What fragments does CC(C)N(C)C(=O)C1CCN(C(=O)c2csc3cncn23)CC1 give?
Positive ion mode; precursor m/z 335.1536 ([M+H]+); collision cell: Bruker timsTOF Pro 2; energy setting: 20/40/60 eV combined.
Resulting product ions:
335.155 999 C16H23N4O2S+
150.997 156 C6H3N2OS+
234.070 137 C11H12N3OS+
123.002 116 C5H3N2S+
98.006 84
262.065 61 C12H12N3O2S+
95.991 58
153.012 55 C6H5N2OS+
180.023 48 C7H6N3OS+
126.002 45
82.066 43 C5H8N+
192.023 38 C8H6N3OS+
CCS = 178.4
